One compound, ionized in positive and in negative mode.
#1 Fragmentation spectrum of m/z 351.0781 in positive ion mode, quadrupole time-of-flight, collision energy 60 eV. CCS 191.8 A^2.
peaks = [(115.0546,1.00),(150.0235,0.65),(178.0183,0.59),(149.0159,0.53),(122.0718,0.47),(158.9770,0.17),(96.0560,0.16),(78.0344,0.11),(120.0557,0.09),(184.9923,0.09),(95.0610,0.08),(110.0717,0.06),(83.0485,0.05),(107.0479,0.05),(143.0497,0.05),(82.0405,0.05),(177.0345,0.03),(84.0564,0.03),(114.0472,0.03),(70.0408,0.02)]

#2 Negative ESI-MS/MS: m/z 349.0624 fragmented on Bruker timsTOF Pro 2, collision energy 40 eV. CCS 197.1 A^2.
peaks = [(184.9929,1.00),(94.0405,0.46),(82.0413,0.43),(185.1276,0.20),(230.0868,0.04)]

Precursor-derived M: 350.0708 from 351.0781 as [M+H]+; 350.0697 from 349.0624 as [M-H]-.
Q: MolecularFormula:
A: C16H16Cl2N4O
Q: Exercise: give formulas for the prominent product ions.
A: from the [M-H]- precursor, 184.9929 C9H7Cl2-; 94.0405 C4H4N3-; 82.0413 C3H4N3-
Q: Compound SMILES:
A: O=C(NC1CCc2ncnn2C1)C1CC1c1cc(Cl)cc(Cl)c1
Q: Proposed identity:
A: 2-(3,5-dichlorophenyl)-N-{5H,6H,7H,8H-[1,2,4]triazolo[1,5-a]pyridin-6-yl}cyclopropane-1-carboxamide
